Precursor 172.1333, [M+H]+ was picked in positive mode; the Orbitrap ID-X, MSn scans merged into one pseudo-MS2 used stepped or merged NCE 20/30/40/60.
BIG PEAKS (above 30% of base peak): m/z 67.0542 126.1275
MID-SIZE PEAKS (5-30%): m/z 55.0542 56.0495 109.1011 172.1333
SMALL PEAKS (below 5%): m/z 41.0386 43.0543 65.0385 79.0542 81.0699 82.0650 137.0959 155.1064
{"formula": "C9H17NO2", "smiles": "CCC1CCC(N)(C(=O)O)CC1", "name": "1-Amino-4-ethylcyclohexanecarboxylic acid"}
